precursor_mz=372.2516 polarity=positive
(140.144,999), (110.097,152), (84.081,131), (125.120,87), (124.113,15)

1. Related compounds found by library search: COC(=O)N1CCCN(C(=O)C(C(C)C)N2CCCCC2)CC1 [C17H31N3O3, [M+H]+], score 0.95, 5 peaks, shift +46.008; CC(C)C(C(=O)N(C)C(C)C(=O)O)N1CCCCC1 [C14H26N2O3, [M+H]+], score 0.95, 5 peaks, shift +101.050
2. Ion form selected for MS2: [M+H]+
3. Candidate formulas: C16H30FN7O2 (-0.5 ppm), C19H29N7O (+2.6 ppm), C15H34FN3O6 (+3.1 ppm), C23H33NO3 (-4.6 ppm); 26 CHNOPSFCl formulas within 10 ppm
4. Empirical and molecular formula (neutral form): C19H29N7O
5. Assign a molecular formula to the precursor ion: C19H30N7O+
6. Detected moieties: amide; tertiary amine; piperidine; piperazine
7. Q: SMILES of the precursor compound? CC(C)C(C(=O)N1CCN(c2cncc3ncnn23)CC1)N1CCCCC1
8. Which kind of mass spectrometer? Bruker timsTOF Pro 2
9. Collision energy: 60 eV
10. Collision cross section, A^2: 192.3
